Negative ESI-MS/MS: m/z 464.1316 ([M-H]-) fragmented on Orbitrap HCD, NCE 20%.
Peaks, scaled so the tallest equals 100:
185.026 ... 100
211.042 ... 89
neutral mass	465.1392
precursor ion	C21H26N3O5S2-
formula	C21H27N3O5S2
rdbe	10
groups	sulfone; tertiary amine; benzene ring; pyridine; piperazine
smiles	CCOc1ccc(S(=O)(=O)C2CS(=O)(=O)CC2N2CCN(c3ccccn3)CC2)cc1
